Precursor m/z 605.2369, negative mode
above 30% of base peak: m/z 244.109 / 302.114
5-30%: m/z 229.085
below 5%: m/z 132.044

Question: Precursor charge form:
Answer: [2M-H]-
Question: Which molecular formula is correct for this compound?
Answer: C15H17N3O4
Question: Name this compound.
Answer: 2-[4-(N-methyl-5-ethyl-1H-pyrazole-3-amido)phenoxy]acetic acid
Question: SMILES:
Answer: CCc1cc(C(=O)N(C)c2ccc(OCC(=O)O)cc2)n[nH]1
Question: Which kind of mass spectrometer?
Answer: Bruker timsTOF Pro 2
Question: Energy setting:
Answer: 20/40/60 eV combined
Question: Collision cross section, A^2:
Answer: 236.8
